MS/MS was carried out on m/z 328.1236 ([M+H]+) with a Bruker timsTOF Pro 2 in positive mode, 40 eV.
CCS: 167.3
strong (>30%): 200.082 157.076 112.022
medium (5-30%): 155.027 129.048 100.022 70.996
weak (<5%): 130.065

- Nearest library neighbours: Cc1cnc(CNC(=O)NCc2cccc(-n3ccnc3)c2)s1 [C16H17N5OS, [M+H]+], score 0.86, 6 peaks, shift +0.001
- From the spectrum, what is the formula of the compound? C16H17N5OS
- Enter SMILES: Cc1ncc(CNC(=O)NCc2cccc(-n3cccn3)c2)s1
- Can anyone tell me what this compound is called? 3-[(2-methyl-1,3-thiazol-5-yl)methyl]-1-{[3-(1H-pyrazol-1-yl)phenyl]methyl}urea
